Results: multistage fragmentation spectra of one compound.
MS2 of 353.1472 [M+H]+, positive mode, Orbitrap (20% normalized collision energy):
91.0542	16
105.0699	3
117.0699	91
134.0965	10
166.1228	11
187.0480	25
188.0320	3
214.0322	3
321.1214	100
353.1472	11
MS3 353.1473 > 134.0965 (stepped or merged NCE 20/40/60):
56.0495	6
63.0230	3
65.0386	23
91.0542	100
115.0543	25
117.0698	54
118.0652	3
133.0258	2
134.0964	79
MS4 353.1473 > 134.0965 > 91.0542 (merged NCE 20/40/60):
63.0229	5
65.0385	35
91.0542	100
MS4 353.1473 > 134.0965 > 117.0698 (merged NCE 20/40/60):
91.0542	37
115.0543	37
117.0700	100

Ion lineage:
C18H20F3N2O2+ -(C9H8F3NO2)-> C9H12N+ -(C2H5N)-> C7H7+
C18H20F3N2O2+ -(C9H8F3NO2)-> C9H12N+ -(H3N)-> C9H9+
Question: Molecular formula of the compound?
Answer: C18H19F3N2O2
Question: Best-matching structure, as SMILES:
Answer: COCC(Cc1ccccc1)NC(=O)Cc1cccc(C(F)(F)F)n1
